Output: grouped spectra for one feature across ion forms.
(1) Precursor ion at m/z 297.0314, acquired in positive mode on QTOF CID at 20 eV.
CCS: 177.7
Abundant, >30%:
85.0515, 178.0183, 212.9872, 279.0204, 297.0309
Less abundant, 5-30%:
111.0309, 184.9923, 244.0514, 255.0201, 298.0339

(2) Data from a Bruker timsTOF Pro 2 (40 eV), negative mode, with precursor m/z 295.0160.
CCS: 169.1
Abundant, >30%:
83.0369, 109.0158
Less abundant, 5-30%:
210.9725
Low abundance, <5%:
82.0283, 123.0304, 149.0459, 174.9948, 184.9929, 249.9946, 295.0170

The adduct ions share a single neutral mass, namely 296.0241 from 297.0314 as [M+H]+; 296.0233 from 295.0160 as [M-H]-.
Formula	C12H10Cl2N4O
Fragments	from the [M+H]+ precursor, 279.0204 C12H9Cl2N4+; 244.0514 C12H9ClN4+; 212.9872 C10H7Cl2O+; 184.9923 C9H7Cl2+; 85.0515 C2H5N4+
Smiles	O=C(Nc1nnc[nH]1)C1CC1c1ccc(Cl)c(Cl)c1
Name	2-(3,4-dichlorophenyl)-N-(4H-1,2,4-triazol-3-yl)cyclopropane-1-carboxamide
